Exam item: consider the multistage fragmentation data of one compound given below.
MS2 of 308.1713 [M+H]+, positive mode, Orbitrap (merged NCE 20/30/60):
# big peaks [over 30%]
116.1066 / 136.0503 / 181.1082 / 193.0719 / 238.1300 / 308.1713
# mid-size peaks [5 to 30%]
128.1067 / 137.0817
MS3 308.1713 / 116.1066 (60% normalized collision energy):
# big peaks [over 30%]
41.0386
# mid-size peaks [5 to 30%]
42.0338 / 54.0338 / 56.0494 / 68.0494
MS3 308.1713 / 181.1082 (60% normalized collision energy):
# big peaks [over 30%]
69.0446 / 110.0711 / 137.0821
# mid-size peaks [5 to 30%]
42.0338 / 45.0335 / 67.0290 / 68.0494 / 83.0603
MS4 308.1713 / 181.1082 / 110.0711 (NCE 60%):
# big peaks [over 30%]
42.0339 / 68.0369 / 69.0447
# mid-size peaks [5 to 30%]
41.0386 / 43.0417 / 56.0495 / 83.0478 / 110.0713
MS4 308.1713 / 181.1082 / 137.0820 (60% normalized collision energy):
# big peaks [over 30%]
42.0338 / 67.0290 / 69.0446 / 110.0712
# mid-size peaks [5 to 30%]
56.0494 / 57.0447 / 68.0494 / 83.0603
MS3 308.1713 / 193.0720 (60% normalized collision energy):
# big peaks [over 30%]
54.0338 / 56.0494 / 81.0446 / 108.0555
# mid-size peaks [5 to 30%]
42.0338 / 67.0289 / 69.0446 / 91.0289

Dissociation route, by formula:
C14H22N5O3+, minus C6H9NO2 gives C8H13N4O+, minus C3H5NO gives C5H8N3+
C14H22N5O3+, minus C6H9NO2 gives C8H13N4O+, minus C2H4O gives C6H9N4+
C14H22N5O3+, minus C6H13NO gives C8H9N4O2+
formula	C14H21N5O3
smiles	CCCC(=O)NCC(=O)Nc1cnc(N2CCOCC2)nc1
